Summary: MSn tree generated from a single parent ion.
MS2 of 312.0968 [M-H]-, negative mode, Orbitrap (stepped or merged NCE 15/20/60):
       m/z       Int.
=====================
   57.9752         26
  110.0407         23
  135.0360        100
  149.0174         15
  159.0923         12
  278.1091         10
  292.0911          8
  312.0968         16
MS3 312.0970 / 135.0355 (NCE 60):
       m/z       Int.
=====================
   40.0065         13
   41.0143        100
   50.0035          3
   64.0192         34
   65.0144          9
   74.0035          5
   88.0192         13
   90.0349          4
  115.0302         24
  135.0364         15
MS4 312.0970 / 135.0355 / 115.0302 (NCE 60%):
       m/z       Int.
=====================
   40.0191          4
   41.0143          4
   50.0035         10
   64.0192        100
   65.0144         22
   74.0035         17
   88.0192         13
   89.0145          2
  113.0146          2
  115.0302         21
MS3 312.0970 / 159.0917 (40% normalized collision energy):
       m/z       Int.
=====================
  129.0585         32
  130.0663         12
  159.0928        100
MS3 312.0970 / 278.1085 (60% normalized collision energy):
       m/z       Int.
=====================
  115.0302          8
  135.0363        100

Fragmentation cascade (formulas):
C17H15FN3S-, minus C7H4FNS gives C10H11N2-
C17H15FN3S-, minus H2S gives C17H13FN3-
Formula: C17H16FN3S
Smiles: Fc1ccccc1NC(=S)NCCc1c[nH]c2ccccc12
